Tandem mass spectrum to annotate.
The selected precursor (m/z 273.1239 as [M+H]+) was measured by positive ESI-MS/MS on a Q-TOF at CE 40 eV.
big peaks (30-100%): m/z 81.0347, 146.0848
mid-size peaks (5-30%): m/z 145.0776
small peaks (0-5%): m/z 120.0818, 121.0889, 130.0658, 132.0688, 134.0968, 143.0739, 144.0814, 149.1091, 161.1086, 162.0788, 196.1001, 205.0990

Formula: C15H16N2O3
Smiles: c1(C)ccc(NCc2ccco2)cc1N1CCOC1=O
Name: 3-(5-{[(furan-2-yl)methyl]amino}-2-methylphenyl)-1,3-oxazolidin-2-one
